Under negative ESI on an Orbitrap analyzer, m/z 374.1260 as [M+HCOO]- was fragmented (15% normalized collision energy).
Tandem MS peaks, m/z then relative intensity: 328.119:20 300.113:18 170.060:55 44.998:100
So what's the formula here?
C19H15N5O
2D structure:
c1c(CNC(=O)c2cccc3ccccc23)nnn1-c1cccnc1
Identify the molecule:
N-{[1-(pyridin-3-yl)-1H-1,2,3-triazol-4-yl]methyl}naphthalene-1-carboxamide
